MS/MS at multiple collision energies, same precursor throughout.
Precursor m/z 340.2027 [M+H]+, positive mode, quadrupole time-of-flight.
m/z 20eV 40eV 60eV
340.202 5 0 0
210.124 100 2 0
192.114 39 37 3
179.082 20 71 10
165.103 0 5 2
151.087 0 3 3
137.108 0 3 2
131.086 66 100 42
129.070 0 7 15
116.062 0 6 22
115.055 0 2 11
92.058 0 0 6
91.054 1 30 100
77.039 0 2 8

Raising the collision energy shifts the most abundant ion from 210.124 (C10H16N3O2+) to 91.054 (C7H7+).
- Note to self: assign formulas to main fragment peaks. 210.124 C10H16N3O2+; 192.114 C10H14N3O+; 179.082 C9H11N2O2+; 131.086 C10H11+; 129.070 C10H9+; 116.062 C9H8+; 115.055 C9H7+; 91.054 C7H7+
- From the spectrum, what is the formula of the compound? C20H25N3O2
- Molecular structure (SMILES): O=C(c1c(CC)c(CC)n[nH]c1=O)N(C)C1CCc2ccccc2C1
